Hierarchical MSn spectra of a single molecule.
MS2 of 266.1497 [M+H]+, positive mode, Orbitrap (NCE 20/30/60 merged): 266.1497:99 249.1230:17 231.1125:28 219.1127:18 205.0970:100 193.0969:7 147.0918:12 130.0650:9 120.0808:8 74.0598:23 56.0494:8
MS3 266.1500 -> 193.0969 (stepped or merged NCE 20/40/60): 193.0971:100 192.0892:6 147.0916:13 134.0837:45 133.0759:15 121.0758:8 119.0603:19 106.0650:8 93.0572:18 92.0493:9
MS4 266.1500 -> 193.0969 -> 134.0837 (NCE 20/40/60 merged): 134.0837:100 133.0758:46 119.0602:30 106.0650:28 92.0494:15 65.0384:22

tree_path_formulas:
C13H20N3O3+ -(C3H7NO)-> C10H13N2O2+ -(C2H3O2)-> C8H10N2+
1. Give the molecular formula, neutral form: C13H19N3O3
2. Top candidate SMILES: NCC(O)CNc1ccc(N2CCOCC2=O)cc1
